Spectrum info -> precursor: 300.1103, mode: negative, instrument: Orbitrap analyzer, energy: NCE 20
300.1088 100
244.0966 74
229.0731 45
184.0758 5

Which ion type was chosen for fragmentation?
[M-H]-
MolecularFormula:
C14H15N5O3
Resolved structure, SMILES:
O(C)C(=O)C1=C(C)Nc2nnnn2C1c1cccc(OC)c1
What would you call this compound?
methyl 7-(3-methoxyphenyl)-5-methyl-4,7-dihydrotetrazolo[1,5-a]pyrimidine-6-carboxylate
